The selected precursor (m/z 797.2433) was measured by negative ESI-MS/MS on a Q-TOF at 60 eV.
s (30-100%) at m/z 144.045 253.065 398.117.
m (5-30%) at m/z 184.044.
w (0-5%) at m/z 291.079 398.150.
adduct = [2M-H]-
neutral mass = 399.1253
formula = C20H21N3O4S
precursor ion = C40H41N6O8S2-
fragments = 253.065 C11H13N2O3S-; 184.044 C8H10NO2S-
smiles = O=S(=O)(c1ccc(C(C)NC(=O)c2cc(O)nc3ccccc23)cc1)N(C)C
